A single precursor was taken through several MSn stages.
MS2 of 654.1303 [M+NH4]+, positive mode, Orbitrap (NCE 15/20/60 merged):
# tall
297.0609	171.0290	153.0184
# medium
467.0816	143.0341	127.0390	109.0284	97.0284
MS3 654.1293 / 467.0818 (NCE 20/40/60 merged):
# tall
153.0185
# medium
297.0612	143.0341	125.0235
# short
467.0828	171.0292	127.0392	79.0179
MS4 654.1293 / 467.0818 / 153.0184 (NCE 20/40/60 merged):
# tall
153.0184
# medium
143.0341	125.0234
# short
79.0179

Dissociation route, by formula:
C27H28NO18+, minus C7H9NO5 gives C20H19O13+, minus C13H14O9 gives C7H5O4+
1. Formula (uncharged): C27H24O18
2. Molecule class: Tannins
3. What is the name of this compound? 1,3,6-Tris-o-(3,4,5-trihydroxybenzoyl)hexopyranose
4. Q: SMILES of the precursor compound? O=C(OCC1OC(OC(=O)c2cc(O)c(O)c(O)c2)C(O)C(OC(=O)c2cc(O)c(O)c(O)c2)C1O)c1cc(O)c(O)c(O)c1
5. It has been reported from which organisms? Euphorbia lunulata, Euphorbia fischeriana and 1 more
